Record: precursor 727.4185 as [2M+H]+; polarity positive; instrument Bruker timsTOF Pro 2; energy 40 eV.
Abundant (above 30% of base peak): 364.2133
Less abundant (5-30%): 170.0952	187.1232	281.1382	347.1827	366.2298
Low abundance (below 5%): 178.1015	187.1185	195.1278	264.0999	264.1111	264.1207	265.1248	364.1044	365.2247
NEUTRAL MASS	363.2059
FORMULA	C21H25N5O
SMILES	NCC(NC(=O)c1ccn(C2CCCNC2)n1)c1ccc2ccccc2c1
